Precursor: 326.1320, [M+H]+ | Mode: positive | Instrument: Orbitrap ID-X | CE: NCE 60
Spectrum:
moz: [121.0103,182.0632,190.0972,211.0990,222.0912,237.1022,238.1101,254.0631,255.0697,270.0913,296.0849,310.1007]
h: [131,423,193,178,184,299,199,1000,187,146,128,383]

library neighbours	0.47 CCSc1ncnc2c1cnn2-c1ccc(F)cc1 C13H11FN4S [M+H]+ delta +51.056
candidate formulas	C10H15N9O4 (+0.1 ppm), C18H19N3OS (-0.5 ppm), C10H21ClFN7S (-1.4 ppm), C13H22F2NO4P (-2.2 ppm); 22 CHNOPSFCl formulas within 5 ppm
formula	C18H19N3OS
precursor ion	C18H20N3OS+
fragments	310.1007 C17H16N3OS+; 296.0849 C16H14N3OS+
groups	methoxy; benzene ring; pyridine; thiazole
smiles	CNc1nc(-c2ccccc2)c(-c2ncc(C)c(OC)c2C)s1
